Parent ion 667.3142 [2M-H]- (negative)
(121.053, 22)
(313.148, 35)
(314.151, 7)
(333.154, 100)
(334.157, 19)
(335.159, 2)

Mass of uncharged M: 334.1605
Which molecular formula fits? C17H20F2N4O
Equivalents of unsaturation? 9
Which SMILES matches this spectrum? O=C(CCc1nnc[nH]1)NC1(c2ccc(F)cc2F)CCCCC1
Instrument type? Bruker timsTOF Pro 2
Collision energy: 40 eV
Collision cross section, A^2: 247.5
